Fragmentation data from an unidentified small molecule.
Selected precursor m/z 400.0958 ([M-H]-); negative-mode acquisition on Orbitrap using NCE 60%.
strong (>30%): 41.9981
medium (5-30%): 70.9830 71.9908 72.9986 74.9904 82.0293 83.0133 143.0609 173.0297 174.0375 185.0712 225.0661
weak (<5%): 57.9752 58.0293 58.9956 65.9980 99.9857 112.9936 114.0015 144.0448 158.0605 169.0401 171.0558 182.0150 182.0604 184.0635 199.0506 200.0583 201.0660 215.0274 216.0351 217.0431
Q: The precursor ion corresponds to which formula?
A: C19H18N3O5S-
Q: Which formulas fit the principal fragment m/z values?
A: 225.0661 C13H9N2O2-; 185.0712 C11H9N2O-; 143.0609 C9H7N2-; 83.0133 C4H3O2-; 82.0293 C4H4NO-; 71.9908 C2H2NS-; 70.9830 C2HNS-; 41.9981 CNO-
Q: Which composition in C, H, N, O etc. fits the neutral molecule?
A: C19H19N3O5S
Q: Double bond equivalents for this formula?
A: 12
Q: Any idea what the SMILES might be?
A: Cc1onc(-c2ccccc2)c1C(=O)NC1C(=O)N2C1SC(C)(C)C2C(=O)O
Q: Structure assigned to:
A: oxacillin
